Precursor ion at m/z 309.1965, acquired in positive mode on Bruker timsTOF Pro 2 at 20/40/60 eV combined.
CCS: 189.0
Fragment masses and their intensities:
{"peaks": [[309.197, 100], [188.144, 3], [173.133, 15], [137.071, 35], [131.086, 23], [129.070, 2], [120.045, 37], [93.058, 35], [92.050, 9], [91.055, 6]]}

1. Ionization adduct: [M+H]+
2. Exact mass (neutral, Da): 308.1889
3. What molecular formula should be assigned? C20H24N2O
4. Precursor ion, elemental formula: C20H25N2O+
5. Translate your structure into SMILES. CC(C)c1ccc2c(c1)C(NC(=O)Cc1cccnc1)CCC2
